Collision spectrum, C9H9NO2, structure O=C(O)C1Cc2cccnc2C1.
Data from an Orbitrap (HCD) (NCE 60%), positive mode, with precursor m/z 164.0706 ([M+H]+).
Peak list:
s [over 30%]: 118.065 | m [5 to 30%]: 91.054 117.057 | w [up to 5%]: 164.070
